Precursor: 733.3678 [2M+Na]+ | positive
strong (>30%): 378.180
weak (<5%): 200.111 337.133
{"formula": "C20H25N3O3", "precursor_ion": "C40H50N6NaO6+", "fragments": "378.180 C20H25N3NaO3+", "instrument": "Bruker timsTOF Pro 2", "collision_energy": "40 eV", "ccs": "277.0"}
